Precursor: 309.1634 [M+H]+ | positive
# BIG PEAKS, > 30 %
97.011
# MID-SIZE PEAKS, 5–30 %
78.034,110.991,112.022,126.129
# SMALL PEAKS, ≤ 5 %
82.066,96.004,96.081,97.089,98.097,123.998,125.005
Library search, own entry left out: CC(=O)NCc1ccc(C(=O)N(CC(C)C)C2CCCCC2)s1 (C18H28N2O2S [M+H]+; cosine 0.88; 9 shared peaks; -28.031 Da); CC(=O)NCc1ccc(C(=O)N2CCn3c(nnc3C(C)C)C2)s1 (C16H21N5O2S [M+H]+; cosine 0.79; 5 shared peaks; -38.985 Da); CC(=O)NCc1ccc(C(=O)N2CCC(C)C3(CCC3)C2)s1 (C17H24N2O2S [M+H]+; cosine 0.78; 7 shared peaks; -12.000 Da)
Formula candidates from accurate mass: C16H24N2O2S (+0.9 ppm), C8H20F4N6O2 (-7.3 ppm), C18H22F2O2 (-8.6 ppm); 27 CHNOPSFCl formulas within 10 ppm
Identify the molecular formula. C16H24N2O2S
Any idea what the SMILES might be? CCC1(C)CCCN(C(=O)c2ccc(CNC(C)=O)s2)C1
Best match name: N-{[5-(3-ethyl-3-methylpiperidine-1-carbonyl)thiophen-2-yl]methyl}acetamide
Instrument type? Bruker timsTOF Pro 2
CE: 60 eV
CCS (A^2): 174.9
